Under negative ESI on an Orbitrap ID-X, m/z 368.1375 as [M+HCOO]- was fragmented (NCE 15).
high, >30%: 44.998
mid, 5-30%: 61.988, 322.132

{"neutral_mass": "323.1394", "candidate_formulas": "C14H18FN5O3 (-0.2 ppm), C14H26FNO2S2 (+1.2 ppm), C10H22F4N3O2P (+2.2 ppm); 17 CHNOPSFCl formulas within 5 ppm", "formula": "C14H18FN5O3", "fragments": "322.132 C14H17FN5O3-", "smiles": "C1(=O)CN(C(=O)NC2CCOCC2)CCN1c1ncc(F)cn1"}
